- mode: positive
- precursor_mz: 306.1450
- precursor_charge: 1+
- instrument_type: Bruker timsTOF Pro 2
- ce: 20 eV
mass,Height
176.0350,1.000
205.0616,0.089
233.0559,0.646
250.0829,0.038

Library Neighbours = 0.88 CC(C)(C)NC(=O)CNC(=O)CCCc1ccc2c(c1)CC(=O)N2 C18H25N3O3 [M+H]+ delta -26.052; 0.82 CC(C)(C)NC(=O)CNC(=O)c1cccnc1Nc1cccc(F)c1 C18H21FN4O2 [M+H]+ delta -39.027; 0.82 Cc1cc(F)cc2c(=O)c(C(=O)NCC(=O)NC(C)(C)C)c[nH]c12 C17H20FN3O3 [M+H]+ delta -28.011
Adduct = [M+H]+
Neutral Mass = 305.1376
Candidate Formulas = C15H19N3O4 (+0.5 ppm), C15H25ClFNS (-1.0 ppm), C13H16FN7O (-7.6 ppm); 26 CHNOPSFCl formulas within 10 ppm
Formula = C15H19N3O4
Rdbe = 8
Groups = amide; lactam; benzene ring
Smiles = CC(C)(C)NC(=O)CNC(=O)c1ccc2c(c1)NC(=O)CO2
Name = N-tert-butyl-2-[(3-oxo-3,4-dihydro-2H-1,4-benzoxazin-6-yl)formamido]acetamide
